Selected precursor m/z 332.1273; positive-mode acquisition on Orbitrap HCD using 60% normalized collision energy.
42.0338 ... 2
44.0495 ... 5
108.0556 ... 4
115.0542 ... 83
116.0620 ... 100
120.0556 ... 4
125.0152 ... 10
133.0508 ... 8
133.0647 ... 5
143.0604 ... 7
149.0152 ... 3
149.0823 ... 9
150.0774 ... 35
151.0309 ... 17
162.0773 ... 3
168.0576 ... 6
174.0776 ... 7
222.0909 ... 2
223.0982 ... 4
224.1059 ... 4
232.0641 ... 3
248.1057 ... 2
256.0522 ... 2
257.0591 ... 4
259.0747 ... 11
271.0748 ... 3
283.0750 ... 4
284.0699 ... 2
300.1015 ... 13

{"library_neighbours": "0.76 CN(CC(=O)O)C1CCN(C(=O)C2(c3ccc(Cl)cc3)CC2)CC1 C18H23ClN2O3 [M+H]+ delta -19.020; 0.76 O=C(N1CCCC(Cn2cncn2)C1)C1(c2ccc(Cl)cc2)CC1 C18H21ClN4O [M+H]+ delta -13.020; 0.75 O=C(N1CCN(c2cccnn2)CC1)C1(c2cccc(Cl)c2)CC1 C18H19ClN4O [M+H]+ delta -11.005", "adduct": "[M+H]+", "candidate_formulas": "C16H18ClN5O (+0.1 ppm), C8H16F3N7O4 (-4.7 ppm), C14H23ClN3O2P (-4.9 ppm); 31 CHNOPSFCl formulas within 5 ppm", "formula": "C16H18ClN5O", "fragments": "300.1015 C15H15ClN5+; 174.0776 C8H8N5+; 151.0309 C9H8Cl+; 150.0774 C6H8N5+; 133.0508 C6H5N4+; 125.0152 C7H6Cl+; 116.0620 C9H8+; 115.0542 C9H7+", "smiles": "COC(C)(CNc1ncnc2c1cnn2C)c1cccc(Cl)c1"}
